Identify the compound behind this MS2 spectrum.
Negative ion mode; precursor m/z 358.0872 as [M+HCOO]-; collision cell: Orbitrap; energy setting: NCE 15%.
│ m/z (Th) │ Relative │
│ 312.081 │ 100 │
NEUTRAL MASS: 313.0885
PRECURSOR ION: C17H16N3O4S-
FRAGMENTS: 312.081 C16H14N3O2S-
NEUTRAL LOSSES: CH2O2 (formic acid from the adduct) to 312.081
FORMULA: C16H15N3O2S
RDBE: 11
GROUPS: amide, pyridine, thiophene
SMILES: Cc1noc(C)c1C(=O)NCc1ccnc(-c2cccs2)c1
